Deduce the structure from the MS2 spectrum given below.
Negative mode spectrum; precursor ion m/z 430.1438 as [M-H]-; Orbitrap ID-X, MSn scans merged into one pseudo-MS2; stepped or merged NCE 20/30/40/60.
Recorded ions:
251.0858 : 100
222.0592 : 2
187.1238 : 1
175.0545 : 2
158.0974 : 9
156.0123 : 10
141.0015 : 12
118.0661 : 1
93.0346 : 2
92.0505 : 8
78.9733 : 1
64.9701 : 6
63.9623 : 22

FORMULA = C21H25N3O5S
SMILES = COc1cc(NC(=O)N2CC3CC2CC3NS(=O)(=O)c2ccccc2)cc(OC)c1
